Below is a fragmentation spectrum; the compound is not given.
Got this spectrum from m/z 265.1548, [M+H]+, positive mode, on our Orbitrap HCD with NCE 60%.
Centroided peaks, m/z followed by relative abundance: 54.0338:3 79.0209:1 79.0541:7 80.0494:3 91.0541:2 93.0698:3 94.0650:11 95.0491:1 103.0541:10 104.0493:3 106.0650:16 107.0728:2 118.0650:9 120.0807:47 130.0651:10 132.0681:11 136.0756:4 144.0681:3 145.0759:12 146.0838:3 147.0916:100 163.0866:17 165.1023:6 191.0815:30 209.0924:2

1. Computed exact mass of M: 264.1474
2. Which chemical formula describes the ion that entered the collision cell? C14H21N2O3+
3. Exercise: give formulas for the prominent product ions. 191.0815 C10H11N2O2+; 163.0866 C9H11N2O+; 147.0916 C9H11N2+; 145.0759 C9H9N2+; 132.0681 C8H8N2+; 120.0807 C8H10N+; 106.0650 C7H8N+; 94.0650 C6H8N+
4. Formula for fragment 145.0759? C9H9N2+
5. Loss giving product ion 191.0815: C4H10O
6. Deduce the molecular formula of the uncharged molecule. C14H20N2O3
7. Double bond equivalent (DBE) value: 6
8. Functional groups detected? alcohol; carbamate; pyridine
9. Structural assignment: CC(C)(C)OC(=O)N1CCc2nc(CO)ccc2C1
